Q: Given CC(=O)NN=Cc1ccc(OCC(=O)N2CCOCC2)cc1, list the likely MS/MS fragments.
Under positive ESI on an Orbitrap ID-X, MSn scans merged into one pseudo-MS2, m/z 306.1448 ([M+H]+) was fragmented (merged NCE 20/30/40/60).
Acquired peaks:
mz = { 56.0493, 60.0442, 70.0649, 86.0598, 88.0755, 100.0755, 119.0363, 128.0704, 129.0783, 132.0442, 136.0630, 219.0766, 222.1125, 247.1077, 264.1342, 306.1448 };
intensity = { 8, 10, 7, 18, 9, 61, 6, 8, 6, 6, 8, 8, 11, 25, 31, 100 };
ion = ["C3H6N+", "C2H6NO+", "C4H8N+", "C4H8NO+", "C4H10NO+", "C5H10NO+", "C7H5NO+", "C6H10NO2+", "C6H11NO2+", "C8H6NO+", "C7H8N2O+", "C11H11N2O3+", "C12H16NO3+", "C13H15N2O3+", "C13H18N3O3+", "C15H20N3O4+"]
